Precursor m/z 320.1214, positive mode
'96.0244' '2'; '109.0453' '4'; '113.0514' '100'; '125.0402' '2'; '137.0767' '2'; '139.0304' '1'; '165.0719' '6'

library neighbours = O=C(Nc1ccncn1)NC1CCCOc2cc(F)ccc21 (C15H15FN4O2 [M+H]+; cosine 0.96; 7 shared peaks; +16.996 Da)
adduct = [M+H]+
neutral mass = 319.1132
formula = C16H15F2N3O2
diagnostic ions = 109.0453 = fluorobenzyl
smiles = O=C(Nc1ccncc1F)NC1CCCOc2cc(F)ccc21
instrument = Bruker timsTOF Pro 2
collision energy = 40 eV
ccs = 180.4
